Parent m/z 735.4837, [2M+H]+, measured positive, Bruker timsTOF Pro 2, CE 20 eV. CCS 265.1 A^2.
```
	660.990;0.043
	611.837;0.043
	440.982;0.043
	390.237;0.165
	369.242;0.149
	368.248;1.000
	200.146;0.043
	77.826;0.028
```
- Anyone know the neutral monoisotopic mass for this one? 367.2372
- Neutral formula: C21H29N5O
- Main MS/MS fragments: 368.248 C21H30N5O+
- Total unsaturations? 10
- Structure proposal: c1(-n2nnc(CC(=O)N3CCCC4(CCN(C)CC4)C3)c2C)ccccc1
